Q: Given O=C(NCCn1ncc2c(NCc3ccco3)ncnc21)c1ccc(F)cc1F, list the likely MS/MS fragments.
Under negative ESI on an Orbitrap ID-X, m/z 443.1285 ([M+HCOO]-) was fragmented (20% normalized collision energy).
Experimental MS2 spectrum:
(119.049 : 3); (214.072 : 12); (251.048 : 3); (383.105 : 3); (397.121 : 100) C19H15F2N6O2-
